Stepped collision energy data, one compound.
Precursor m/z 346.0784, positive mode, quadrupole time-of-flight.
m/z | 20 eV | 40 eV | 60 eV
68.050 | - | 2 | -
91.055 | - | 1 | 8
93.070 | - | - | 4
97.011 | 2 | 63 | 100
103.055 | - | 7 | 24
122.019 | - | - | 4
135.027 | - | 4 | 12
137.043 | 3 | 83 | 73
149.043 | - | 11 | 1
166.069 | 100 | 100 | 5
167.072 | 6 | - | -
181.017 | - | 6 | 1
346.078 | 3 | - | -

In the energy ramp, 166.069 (C9H12NS+) starts as the base peak and 97.011 (C5H5S+) ends as it.
Adduct	[M+H]+
Fragments	166.069 C9H12NS+, 149.043 C9H9S+, 137.043 C8H9S+, 135.027 C8H7S+, 97.011 C5H5S+
Formula	C17H16ClN3OS
Smiles	Clc1ccc(-c2nnc(CN3CCCC3c3ccsc3)o2)cc1
